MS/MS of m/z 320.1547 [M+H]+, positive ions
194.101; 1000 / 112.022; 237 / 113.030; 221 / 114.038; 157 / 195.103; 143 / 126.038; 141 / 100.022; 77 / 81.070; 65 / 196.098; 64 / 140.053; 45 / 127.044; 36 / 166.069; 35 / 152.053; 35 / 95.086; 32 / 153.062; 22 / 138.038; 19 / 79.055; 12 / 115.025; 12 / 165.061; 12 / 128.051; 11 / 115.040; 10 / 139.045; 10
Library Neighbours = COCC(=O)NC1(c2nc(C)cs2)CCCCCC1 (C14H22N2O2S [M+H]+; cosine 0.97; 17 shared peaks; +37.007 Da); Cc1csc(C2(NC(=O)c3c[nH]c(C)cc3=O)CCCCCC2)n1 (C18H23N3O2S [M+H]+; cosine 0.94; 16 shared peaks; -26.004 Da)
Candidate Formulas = C15H21N5OS (+2.3 ppm), C9H24Cl2FN7 (+6.3 ppm), C12H25N5OS2 (-8.2 ppm); 32 CHNOPSFCl formulas within 10 ppm
Formula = C15H21N5OS
Fragments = 194.101 C11H16NS+; 113.030 C5H7NS+; 112.022 C5H6NS+
Smiles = Cc1csc(C2(NC(=O)Cn3cncn3)CCCCCC2)n1
Instrument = Bruker timsTOF Pro 2
Collision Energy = 40 eV
Ccs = 171.8
